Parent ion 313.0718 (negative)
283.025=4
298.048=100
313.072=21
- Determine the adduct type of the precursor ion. [M-H]-
- Which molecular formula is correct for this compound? C17H14O6
- What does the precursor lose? CH3 (a methyl radical) to 298.048
- Biosynthetic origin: Shikimates and Phenylpropanoids / Isoflavonoids / Isoflavones
- Assigned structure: COc1ccc(-c2coc3cc(O)c(OC)c(O)c3c2=O)cc1
- Structure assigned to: Irisolidone
- Name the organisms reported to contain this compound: Pueraria montana, Iris tingitana, Wisteria brachybotrys, among others
- MS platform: Orbitrap ID-X
- Collision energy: NCE 30
